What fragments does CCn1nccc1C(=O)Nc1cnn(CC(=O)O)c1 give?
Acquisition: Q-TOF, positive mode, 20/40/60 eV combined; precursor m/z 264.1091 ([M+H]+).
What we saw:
95.025 Th, 100
96.056 Th, 16
142.062 Th, 32
190.073 Th, 12
218.067 Th, 12
218.104 Th, 33
236.078 Th, 26
264.110 Th, 85
CCS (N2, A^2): 156.0
